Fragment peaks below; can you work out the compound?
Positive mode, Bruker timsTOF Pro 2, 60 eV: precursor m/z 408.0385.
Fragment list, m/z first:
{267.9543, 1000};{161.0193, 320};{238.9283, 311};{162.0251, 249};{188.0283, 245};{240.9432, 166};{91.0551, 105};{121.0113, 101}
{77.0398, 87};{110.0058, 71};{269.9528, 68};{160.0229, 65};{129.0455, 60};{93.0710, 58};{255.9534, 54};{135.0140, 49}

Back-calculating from [M+H]+, 408.0385 - 1.0073 yields a neutral mass of 407.0312 Da.
The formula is C17H18BrN3O2S (+2.2 ppm, RDBE 10).
Observed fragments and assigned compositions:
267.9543 C9H7BrN3S+, loss of C8H12O2
240.9432 C8H6BrN2S+, loss of C9H13NO2
238.9283 C8H4BrN2S+, loss of C9H15NO2
188.0283 C9H6N3S+, loss of C8H13BrO2
162.0251 C8H6N2S+, loss of C9H13BrNO2
161.0193 C8H5N2S+, loss of C9H14BrNO2
91.0551 C7H7+, loss of C10H12BrN3O2S
Portions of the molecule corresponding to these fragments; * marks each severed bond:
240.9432 *c1ccc(-c2ccc(Br)s2)nn1
238.9283 *c1ccc(-c2ccc(Br)s2)nn1
162.0251 *c1ccc(-c2ccc(*)s2)nn1
161.0193 *c1ccc(-c2ccc(*)s2)nn1
Identification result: methyl 6-[6-(5-bromothiophen-2-yl)pyridazin-3-yl]-6-azaspiro[2.5]octane-1-carboxylate (C17H18BrN3O2S) with SMILES COC(=O)C1CC12CCN(c1ccc(-c3ccc(Br)s3)nn1)CC2.
